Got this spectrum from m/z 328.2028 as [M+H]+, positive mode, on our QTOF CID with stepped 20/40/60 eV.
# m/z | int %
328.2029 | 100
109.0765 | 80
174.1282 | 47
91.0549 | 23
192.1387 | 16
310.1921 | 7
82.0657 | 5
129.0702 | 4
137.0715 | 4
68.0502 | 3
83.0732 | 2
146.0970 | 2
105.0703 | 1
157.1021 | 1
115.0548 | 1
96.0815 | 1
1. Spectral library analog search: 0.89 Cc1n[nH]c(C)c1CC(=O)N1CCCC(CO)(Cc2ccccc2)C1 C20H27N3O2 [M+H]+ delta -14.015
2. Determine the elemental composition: C19H25N3O2
3. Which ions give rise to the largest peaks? 174.1282 C12H16N+; 109.0765 C6H9N2+; 91.0549 C7H7+
4. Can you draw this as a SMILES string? c1(CC(=O)N2CCCC(CO)(c3ccccc3)C2)c(C)n[nH]c1C
